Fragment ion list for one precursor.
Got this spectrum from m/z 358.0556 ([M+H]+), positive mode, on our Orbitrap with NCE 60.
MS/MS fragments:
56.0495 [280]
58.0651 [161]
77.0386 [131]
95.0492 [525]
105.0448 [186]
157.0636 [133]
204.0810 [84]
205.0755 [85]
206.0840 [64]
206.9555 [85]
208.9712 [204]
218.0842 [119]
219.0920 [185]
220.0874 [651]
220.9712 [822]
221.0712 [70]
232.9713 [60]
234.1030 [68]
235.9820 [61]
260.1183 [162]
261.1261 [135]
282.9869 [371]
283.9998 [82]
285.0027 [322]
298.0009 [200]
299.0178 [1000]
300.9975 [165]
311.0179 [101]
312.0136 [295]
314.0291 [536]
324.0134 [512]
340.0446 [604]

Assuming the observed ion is [M+H]+, M is 358.0556 - 1.0073 = 357.0483 Da.
Elemental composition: C17H16BrN3O, +1.8 ppm, RDBE 11.
Reading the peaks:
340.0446 C17H15BrN3+, loss of water (H2O)
324.0134 C16H11BrN3+, loss of CH6O
314.0291 C15H13BrN3+, loss of C2H4O
312.0136 C15H11BrN3+, loss of C2H6O
285.0027 C14H10BrN2+, loss of C3H7NO
282.9869 C14H8BrN2+, loss of C3H9NO
220.9712 C9H6BrN2+, loss of C8H11NO
208.9712 C8H6BrN2+, loss of C9H11NO
56.0495 C3H6N+, loss of C14H11BrN2O
Note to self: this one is CN(CCO)c1nc(-c2ccccc2)c2cc(Br)ccc2n1, C17H16BrN3O.
